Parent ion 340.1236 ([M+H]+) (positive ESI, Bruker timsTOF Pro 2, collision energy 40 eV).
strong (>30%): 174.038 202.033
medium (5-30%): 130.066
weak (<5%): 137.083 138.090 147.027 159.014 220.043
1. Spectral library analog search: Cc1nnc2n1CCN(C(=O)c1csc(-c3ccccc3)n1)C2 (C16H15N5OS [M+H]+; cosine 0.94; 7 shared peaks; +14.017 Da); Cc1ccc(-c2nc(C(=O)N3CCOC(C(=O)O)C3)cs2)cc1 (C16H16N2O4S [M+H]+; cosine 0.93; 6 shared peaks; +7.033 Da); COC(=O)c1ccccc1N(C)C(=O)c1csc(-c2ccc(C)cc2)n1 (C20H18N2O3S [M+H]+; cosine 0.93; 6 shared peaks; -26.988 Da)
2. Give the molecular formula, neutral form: C17H17N5OS
3. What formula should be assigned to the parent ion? C17H18N5OS+
4. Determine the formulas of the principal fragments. 220.043 C9H8N4OS+, 202.033 C11H8NOS+, 174.038 C10H8NS+
5. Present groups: amide, benzene ring, thiazole
6. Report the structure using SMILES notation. Cc1ccc(-c2nc(C(=O)N3CCn4c(C)nnc4C3)cs2)cc1
7. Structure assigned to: 4-{3-methyl-5H,6H,7H,8H-[1,2,4]triazolo[4,3-a]pyrazine-7-carbonyl}-2-(4-methylphenyl)-1,3-thiazole
